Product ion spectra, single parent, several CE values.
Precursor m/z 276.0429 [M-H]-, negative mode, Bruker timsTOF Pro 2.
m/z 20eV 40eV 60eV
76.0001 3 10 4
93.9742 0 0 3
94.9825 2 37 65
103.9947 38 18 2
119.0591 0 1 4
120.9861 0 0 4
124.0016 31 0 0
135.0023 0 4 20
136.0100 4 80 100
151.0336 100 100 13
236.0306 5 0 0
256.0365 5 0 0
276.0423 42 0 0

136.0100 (C6H4N2S-) becomes the base peak at high energy, while 151.0336 (C7H7N2S-) holds that role at low energy.
1. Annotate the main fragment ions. 151.0336 C7H7N2S-; 136.0100 C6H4N2S-; 135.0023 C6H3N2S-; 124.0016 C3HF3NO-; 103.9947 C3F2NO-
2. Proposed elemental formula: C10H10F3N3OS
3. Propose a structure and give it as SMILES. Cc1nn(C)c2sc(C(=O)NCC(F)(F)F)cc12
